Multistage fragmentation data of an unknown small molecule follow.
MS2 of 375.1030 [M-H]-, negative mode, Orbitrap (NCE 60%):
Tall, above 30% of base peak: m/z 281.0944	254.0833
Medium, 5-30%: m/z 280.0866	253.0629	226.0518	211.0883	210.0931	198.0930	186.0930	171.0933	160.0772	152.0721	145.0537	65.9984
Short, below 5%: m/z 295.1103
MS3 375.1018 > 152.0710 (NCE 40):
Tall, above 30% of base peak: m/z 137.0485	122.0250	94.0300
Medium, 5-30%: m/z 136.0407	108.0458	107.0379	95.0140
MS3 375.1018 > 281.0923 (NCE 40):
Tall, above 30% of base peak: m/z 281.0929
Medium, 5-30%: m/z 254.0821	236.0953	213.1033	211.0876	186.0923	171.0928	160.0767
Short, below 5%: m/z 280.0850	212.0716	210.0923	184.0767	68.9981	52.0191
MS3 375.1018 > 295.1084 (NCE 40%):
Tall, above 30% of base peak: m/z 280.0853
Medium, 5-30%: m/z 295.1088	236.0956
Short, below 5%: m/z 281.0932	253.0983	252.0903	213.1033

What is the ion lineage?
C18H19N2O5S- -(C10H9NO3S)-> C8H10NO2-
1. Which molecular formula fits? C18H20N2O5S
2. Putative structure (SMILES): COc1cc(NS(=O)(=O)c2ccc3c(c2)CCCC(=O)N3)cc(OC)c1
